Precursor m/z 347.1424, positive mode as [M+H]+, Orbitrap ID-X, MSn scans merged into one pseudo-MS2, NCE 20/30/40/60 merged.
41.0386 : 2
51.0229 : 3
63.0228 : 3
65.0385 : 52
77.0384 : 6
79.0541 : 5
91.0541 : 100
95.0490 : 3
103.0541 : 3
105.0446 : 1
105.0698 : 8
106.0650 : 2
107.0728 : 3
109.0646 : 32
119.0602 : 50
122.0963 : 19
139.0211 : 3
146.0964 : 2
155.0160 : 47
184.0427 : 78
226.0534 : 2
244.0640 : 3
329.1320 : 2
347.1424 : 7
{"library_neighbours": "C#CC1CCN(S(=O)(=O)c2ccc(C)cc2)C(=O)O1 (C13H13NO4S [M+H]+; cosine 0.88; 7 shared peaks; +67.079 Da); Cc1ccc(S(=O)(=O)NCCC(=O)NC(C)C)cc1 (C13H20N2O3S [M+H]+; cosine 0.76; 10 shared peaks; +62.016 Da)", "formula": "C18H22N2O3S", "fragments": "184.0427 C8H10NO2S+; 155.0160 C7H7O2S+; 91.0541 C7H7+", "diagnostic_ions": "77.0384 = phenyl", "smiles": "O=S(=O)(NCCC(=O)Nc1c(C)cccc1C)c1ccc(C)cc1"}
